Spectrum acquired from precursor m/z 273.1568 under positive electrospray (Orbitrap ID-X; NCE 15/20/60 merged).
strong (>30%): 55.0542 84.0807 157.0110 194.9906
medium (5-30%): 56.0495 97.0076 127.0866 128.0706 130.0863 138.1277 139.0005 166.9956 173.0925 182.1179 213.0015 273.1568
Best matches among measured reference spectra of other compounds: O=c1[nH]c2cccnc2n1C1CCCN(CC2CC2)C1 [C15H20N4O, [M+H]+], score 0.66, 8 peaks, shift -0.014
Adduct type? [M+H]+
Which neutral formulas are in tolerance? C8H21FN4O5 (-0.3 ppm), C12H16N8 (-1.0 ppm), C14H19F3N2 (-1.9 ppm), C11H20N4O4 (+3.9 ppm), C9H22F2N4OS (+4.7 ppm)
Elemental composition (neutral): C11H20N4O4
Which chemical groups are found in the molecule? carboxylic acid; primary amine; carbamate
Translate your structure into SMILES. CC1(CCOC(=O)NCCCCC(N)C(=O)O)N=N1
